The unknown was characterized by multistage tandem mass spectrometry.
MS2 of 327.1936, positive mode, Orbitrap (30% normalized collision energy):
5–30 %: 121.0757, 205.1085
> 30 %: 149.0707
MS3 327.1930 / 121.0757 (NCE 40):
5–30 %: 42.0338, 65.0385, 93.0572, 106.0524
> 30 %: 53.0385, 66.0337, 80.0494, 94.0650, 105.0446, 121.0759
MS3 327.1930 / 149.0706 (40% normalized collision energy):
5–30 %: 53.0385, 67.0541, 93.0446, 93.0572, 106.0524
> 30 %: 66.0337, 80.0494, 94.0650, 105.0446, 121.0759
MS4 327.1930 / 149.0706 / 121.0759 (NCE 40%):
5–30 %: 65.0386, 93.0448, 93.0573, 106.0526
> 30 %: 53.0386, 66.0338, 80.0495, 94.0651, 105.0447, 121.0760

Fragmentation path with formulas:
C17H23N6O+, minus C10H14N4O gives C7H9N2+
C17H23N6O+, minus C9H14N4 gives C8H9N2O+, minus CO gives C7H9N2+
{"adduct": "[M+H]+", "formula": "C17H22N6O", "smiles": "c1(C(=O)N2CCCC(c3ccnc(N)n3)C2)cnn(C)c1C1CC1"}
